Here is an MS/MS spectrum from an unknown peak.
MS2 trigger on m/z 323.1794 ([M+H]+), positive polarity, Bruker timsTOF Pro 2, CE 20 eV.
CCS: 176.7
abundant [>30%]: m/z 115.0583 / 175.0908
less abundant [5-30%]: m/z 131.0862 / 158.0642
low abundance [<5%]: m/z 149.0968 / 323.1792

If [M+H]+ is correct, the neutral compound is 323.1794 - 1.0073 = 322.1721 Da.
Formula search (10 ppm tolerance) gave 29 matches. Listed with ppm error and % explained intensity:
C14H27FN2O3S -1.6 ppm, 84%
C17H26N2O2S +1.9 ppm, 100%
C12H27ClN6S +4.6 ppm, 57%
C10H23FN8OS +6.7 ppm, 85%
C14H30N2O2S2 -8.5 ppm, 84%
C17H26N2O2S (+1.9 ppm, RDBE 6) gives the best fit to the product ions.
Here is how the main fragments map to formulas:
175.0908 C7H15N2OS+, loss of C10H12O
158.0642 C7H12NOS+, loss of C10H15NO
131.0862 C10H11+, loss of C7H16N2O2S
115.0583 C6H11S+, loss of C11H16N2O2
Suggested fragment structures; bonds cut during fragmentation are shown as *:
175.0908 *NC(=O)NCC1(C)CCCS1
158.0642 *C(=O)NCC1(C)CCCS1
131.0862 *CCCC(*)c1ccccc1
115.0583 *CC1(C)CCCS1
The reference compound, CC1(CNC(=O)NC(CCCO)c2ccccc2)CCCS1, has the formula C17H26N2O2S.
